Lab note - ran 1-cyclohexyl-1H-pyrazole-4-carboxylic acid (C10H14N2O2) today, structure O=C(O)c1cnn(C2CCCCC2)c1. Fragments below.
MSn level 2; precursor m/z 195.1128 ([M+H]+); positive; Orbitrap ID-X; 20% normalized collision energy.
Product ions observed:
55.054 [12] 83.085 [39] 113.034 [100] 195.113 [16]
